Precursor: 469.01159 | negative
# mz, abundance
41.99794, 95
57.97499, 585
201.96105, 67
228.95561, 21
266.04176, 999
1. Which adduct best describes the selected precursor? [M-H]-
2. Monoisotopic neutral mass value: 470.0194
3. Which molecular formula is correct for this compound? C16H19BrN6O2S2
4. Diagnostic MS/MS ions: 41.99794 = cyanate
5. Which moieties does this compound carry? amide, tertiary amine, thiophene, pyrazole, aryl bromide
6. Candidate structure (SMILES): CCN1CCc2c(sc(NC(=S)NC(=O)c3c(Br)cnn3C)c2C(N)=O)C1
7. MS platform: Orbitrap ID-X
8. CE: merged NCE 15/20/60
